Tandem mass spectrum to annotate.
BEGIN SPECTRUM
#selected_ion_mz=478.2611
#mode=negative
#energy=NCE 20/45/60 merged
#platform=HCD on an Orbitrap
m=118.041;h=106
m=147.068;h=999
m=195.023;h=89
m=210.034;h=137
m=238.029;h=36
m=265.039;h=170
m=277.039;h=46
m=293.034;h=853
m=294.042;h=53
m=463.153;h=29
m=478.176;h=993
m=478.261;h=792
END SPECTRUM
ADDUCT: [M-H]-
FRAGMENTS: 147.068 C7H7N4-; 118.041 C6H4N3-
FORMULA: C27H34FN5O2
GROUPS: amide, lactam, pyridine, imidazole
SMILES: CN1C(=O)C(F)=CC2(C)C3CCC4(C)C(C(=O)NCc5nc6ncccc6[nH]5)CCC4C3CCC12
